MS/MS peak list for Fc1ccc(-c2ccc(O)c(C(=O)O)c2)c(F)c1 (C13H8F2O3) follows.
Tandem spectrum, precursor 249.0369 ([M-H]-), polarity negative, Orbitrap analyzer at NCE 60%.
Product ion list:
msms = [(41.0029, 4), (93.0342, 11, "C6H5O-"), (137.0393, 3), (151.0360, 9), (157.0454, 24, "C11H6F-"), (159.0247, 3), (165.0341, 8, "C12H5O-"), (177.0516, 3, "C11H7F2-"), (179.0309, 9), (185.0402, 19, "C12H6FO-"), (205.0462, 100, "C12H7F2O-")]
